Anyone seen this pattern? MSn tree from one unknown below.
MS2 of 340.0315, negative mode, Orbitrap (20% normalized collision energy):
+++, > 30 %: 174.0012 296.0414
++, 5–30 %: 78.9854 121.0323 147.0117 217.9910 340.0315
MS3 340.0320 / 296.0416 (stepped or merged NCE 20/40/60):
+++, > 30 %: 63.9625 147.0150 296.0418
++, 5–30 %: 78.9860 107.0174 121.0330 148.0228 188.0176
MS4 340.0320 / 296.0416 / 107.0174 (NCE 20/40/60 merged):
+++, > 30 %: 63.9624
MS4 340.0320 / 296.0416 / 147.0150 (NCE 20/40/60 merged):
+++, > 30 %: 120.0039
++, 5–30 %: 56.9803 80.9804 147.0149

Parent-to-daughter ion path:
C14H14NO5S2-, minus CO2 gives C13H14NO3S2-, minus C10H7NOS gives C3H7O2S-
C14H14NO5S2-, minus CO2 gives C13H14NO3S2-, minus C5H9O3S gives C8H5NS-
1. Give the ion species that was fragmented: [M-H]-
2. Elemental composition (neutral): C14H15NO5S2
3. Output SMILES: CC(C)S(=O)(=O)CC(=O)Nc1ccc2sc(C(=O)O)cc2c1
